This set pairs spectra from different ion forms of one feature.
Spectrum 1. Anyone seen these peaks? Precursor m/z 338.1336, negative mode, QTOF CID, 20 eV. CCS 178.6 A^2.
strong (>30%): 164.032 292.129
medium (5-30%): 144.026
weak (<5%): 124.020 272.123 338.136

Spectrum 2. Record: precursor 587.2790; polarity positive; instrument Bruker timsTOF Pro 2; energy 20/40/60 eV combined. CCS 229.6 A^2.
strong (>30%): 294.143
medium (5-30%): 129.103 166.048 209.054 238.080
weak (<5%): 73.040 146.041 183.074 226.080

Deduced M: 293.1354 from 338.1336 as [M+HCOO]-; 293.1359 from 587.2790 as [2M+H]+.
Question: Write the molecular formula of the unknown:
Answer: C12H18F3N3O2
Question: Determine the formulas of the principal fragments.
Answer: from the [M+HCOO]- precursor, 292.129 C12H17F3N3O2-
Question: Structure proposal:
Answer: C(N1CC(NC(=O)NCC=C(C)C)CC1=O)C(F)(F)F
